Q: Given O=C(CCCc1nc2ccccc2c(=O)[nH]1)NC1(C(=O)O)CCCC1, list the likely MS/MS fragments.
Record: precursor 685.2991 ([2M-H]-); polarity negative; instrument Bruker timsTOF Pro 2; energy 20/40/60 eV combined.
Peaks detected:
128.072 13 C6H10NO2- / 159.057 3 C9H7N2O- / 213.067 31 C12H9N2O2- / 324.135 3 C18H18N3O3- / 342.145 100 C18H20N3O4-
